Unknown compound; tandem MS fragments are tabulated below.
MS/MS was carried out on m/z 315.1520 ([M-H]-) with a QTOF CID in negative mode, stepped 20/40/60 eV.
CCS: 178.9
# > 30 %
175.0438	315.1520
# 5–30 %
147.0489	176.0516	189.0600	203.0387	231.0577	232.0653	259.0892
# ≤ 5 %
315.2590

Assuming [M-H]-, subtracting the adduct gives 315.1520 + 1.0073 = 316.1593 Da for the neutral.
Of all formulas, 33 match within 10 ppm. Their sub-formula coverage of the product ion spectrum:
C18H21FN2O2 +1.8 ppm, 100%
C21H20N2O +5.4 ppm, 80%
C11H18F2N8O +6.7 ppm, 86%
C13H24N4O3S +7.5 ppm, 75%
The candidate C18H21FN2O2 wins on explained fragment intensity; error +1.8 ppm, RDBE 9.
Observed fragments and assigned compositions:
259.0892 C14H12FN2O2-, loss of C4H8
232.0653 C12H9FN2O2-, loss of C6H11
231.0577 C12H8FN2O2-, loss of C6H12
203.0387 C11H6FNO2-, loss of C7H14N
176.0516 C10H7FNO-, loss of C8H13NO
175.0438 C10H6FNO-, loss of C8H14NO
147.0489 C9H6FN-, loss of C9H14NO2
Annotation: Cc1cc(F)cc2c(=O)c(C(=O)N3CC(C)(C)C3(C)C)c[nH]c12, C18H21FN2O2
